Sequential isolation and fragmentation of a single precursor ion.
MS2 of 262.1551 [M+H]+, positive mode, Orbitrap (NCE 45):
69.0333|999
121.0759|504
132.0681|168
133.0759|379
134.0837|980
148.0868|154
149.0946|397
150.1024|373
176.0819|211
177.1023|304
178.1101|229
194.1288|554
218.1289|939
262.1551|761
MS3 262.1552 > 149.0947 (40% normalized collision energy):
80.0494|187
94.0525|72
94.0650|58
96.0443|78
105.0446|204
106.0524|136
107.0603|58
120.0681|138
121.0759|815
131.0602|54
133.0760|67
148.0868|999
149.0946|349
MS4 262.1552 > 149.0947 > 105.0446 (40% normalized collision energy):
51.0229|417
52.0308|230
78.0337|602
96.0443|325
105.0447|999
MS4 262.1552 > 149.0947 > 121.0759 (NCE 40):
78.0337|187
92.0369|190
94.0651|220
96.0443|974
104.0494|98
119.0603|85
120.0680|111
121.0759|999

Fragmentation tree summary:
C14H20N3O2+ -(C6H9O2)-> C8H11N3+ -(C2H6N)-> C6H5N2+
C14H20N3O2+ -(C6H9O2)-> C8H11N3+ -(CH2N)-> C7H9N2+
Top-ranked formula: C14H19N3O2
SMILES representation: O=C(NCc1ccnc(N2CCOCC2)c1)C1CC1
